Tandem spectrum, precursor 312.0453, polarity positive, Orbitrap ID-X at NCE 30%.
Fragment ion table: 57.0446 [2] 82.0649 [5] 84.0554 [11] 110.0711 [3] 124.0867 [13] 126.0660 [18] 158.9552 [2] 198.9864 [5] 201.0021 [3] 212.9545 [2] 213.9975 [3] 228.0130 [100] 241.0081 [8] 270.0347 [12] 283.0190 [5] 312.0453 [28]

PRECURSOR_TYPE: [M+H]+. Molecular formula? C11H14BrN5O. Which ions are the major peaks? 283.0190 C10H12BrN4O+; 270.0347 C9H13BrN5+; 228.0130 C8H11BrN3+; 198.9864 C7H8BrN2+; 126.0660 C5H8N3O+; 124.0867 C6H10N3+; 84.0554 C3H6N3+; 82.0649 C5H8N+. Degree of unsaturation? 7. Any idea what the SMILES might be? Cc1nc(CN2CC(Cn3cc(Br)cn3)C2)no1. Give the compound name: 3-({3-[(4-bromo-1H-pyrazol-1-yl)methyl]azetidin-1-yl}methyl)-5-methyl-1,2,4-oxadiazole.
